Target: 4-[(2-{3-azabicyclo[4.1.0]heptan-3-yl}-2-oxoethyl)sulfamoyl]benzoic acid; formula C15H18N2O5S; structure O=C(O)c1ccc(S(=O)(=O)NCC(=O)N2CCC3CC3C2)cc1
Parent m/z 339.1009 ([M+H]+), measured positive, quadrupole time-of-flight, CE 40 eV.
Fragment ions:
Major: m/z 121.030, 184.991, 214.018
Moderate: m/z 149.035, 79.056, 81.070, 139.043, 139.039
Collision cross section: 181.1
